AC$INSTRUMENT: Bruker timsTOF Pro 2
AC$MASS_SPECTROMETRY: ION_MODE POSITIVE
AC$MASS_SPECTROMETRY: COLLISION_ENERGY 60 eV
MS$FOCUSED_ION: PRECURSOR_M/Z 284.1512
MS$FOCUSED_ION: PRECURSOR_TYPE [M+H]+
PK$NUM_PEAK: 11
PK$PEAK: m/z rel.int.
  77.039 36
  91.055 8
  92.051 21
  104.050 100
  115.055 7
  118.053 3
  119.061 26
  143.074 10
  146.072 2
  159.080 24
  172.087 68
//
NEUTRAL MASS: 283.1433
CANDIDATE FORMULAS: C15H17N5O (+2.2 ppm), C15H25NS2 (+3.8 ppm), C9H19F2N5O3 (-5.9 ppm), C12H23F2NO2S (+7.7 ppm), C10H23FN3O3P (-7.7 ppm); 17 CHNOPSFCl formulas within 10 ppm
FORMULA: C15H17N5O
PRECURSOR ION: C15H18N5O+
RDBE: 10
SMILES: CC(C)(C#N)C(=O)NCCc1nc(-c2ccccc2)n[nH]1
